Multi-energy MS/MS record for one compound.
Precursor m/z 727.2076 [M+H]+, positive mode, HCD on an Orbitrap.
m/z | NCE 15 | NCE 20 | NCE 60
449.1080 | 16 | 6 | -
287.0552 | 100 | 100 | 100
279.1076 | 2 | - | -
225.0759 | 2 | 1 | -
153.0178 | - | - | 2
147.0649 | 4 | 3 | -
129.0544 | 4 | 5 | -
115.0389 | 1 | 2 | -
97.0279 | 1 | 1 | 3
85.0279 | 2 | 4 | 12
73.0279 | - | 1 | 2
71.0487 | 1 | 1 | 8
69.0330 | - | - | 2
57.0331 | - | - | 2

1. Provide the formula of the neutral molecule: C32H38O19
2. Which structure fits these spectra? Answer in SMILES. Oc1cc(O)cc2oc(-c3ccc(O)cc3)c(OC3OC(COC4OC(C)C(O)C(O)C4O)C(O)C(O)C3OC3OCC(O)C(O)C3O)c(=O)c12
3. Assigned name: Camelliaside B
4. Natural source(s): Vicia faba, Phaseolus vulgaris and 1 more
